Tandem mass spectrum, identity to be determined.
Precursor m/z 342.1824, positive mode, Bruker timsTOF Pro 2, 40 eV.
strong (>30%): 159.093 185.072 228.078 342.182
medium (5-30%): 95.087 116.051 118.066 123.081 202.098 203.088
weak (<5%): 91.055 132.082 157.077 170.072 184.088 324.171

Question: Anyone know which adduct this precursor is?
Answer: [M+H]+
Question: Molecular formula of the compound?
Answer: C19H23N3O3
Question: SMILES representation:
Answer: Cn1nc(-c2ccccc2)cc1C(=O)NC1CCCCCC1C(=O)O
